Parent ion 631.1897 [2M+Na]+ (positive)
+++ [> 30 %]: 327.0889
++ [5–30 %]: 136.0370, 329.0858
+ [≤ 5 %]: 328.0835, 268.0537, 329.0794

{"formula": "C14H16N4O2S", "fragments": "327.0889 C14H16N4NaO2S+; 136.0370 C5H7NNaO2+", "smiles": "CC(=O)NCCC(=O)Nc1nnc(Cc2ccccc2)s1", "name": "N-(5-benzyl-1,3,4-thiadiazol-2-yl)-3-acetamidopropanamide", "instrument": "Bruker timsTOF Pro 2", "collision_energy": "40 eV", "ccs": "229.8"}
